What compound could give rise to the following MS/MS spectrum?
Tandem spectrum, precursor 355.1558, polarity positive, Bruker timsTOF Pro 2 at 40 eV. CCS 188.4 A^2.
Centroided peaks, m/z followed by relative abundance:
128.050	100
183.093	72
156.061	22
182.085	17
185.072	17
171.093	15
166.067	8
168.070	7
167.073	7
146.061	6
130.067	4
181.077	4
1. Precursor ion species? [M+H]+
2. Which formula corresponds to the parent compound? C22H18N4O
3. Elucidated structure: O=C(c1nccc2ccccc12)N1CCc2c(cnn2-c2ccccc2)C1
